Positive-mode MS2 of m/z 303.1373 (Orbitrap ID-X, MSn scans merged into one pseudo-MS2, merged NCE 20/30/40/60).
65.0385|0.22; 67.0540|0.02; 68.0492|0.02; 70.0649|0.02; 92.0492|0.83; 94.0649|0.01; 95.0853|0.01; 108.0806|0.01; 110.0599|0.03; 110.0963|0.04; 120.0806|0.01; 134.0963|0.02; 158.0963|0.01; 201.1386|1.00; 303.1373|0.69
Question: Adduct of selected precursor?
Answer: [M+H]+
Question: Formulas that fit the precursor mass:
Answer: C16H19ClN4 (+0.7 ppm), C11H24FO6P (+1.9 ppm), C13H20ClFN4O (-3.1 ppm), C10H23FN2O5S (-3.8 ppm); 18 CHNOPSFCl formulas within 5 ppm
Question: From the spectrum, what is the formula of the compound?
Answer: C16H19ClN4
Question: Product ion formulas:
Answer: 201.1386 C13H17N2+, 92.0492 C6H6N+, 65.0385 C5H5+
Question: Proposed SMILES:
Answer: Clc1cnn(C2CC3CCC(C2)N3Cc2cccnc2)c1
